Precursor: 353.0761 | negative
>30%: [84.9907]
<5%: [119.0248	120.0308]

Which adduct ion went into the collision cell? [M-H]-. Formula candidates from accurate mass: C16H13F3N2O4 (+1.8 ppm), C12H20FN2O5PS (+5.4 ppm), C9H10F4N8O3 (+6.1 ppm), C11H22ClF2O6P (+6.5 ppm), C10H18ClF3N2O6 (+8.0 ppm); 127 CHNOPSFCl formulas within 10 ppm. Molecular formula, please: C16H13F3N2O4. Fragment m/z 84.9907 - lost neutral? C15H12N2O3. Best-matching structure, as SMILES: CN(Cc1ccccc1OC(F)(F)F)C(=O)c1ccc(C(=O)O)nc1. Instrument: Bruker timsTOF Pro 2. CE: 60 eV. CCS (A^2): 184.7.
